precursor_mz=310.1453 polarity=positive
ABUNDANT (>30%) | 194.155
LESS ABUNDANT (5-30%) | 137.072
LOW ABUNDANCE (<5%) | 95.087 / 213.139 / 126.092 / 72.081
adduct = [M+Na]+
candidate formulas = C14H23ClFN3 (-1.3 ppm), C14H25NO3S (+2.0 ppm), C10H24F2N3O2P (-4.7 ppm), C15H18FN5 (+5.1 ppm), C14H22FNO4 (+9.7 ppm); 11 CHNOPSFCl formulas within 10 ppm
formula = C14H25NO3S
fragments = 194.155 C12H20NO+; 95.087 C7H11+
smiles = N(C)(C(=O)C1CC2CCC1C2)C(C)CS(=O)(=O)CC
name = N-[1-(ethanesulfonyl)propan-2-yl]-N-methylbicyclo[2.2.1]heptane-2-carboxamide
instrument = Bruker timsTOF Pro 2
collision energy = 40 eV
ccs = 172.4
